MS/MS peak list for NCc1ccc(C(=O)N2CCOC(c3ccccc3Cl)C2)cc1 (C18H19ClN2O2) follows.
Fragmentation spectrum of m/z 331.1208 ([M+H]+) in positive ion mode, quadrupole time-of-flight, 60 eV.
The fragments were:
63.023: 3% / 77.039: 26% / 79.054: 17% / 89.039: 100% / 91.055: 5% /
99.057: 2% / 105.034: 53% / 106.066: 21% / 116.050: 14% / 134.061: 27% /
191.086: 6%
